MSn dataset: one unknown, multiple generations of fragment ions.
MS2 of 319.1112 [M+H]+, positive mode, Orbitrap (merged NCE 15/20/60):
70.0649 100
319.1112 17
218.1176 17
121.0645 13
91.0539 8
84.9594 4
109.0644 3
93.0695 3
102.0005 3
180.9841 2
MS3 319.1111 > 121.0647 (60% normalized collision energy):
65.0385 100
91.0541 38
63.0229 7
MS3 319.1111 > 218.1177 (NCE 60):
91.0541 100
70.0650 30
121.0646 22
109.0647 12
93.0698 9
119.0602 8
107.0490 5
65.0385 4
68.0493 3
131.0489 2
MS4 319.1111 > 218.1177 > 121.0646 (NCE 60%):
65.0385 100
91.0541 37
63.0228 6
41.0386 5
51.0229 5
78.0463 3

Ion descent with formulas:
C16H19N2O3S+ -(C8H10N2O2S)-> C8H9O+
C16H19N2O3S+ -(C3H3NOS)-> C13H16NO2+ -(C5H7NO)-> C8H9O+
1. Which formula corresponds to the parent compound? C16H18N2O3S
2. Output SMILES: COc1ccccc1CC(=O)N1CCC(Oc2nccs2)C1
